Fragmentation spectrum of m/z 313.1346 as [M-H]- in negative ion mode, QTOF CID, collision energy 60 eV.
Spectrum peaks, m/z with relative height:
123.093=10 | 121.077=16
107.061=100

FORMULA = C13H22N4O3S
FRAGMENTS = 123.093 C7H11N2-, 121.077 C7H9N2-, 107.061 C6H7N2-
RDBE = 5
SMILES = CN(CC(=O)NC1CC1)S(=O)(=O)c1cn[nH]c1C(C)(C)C
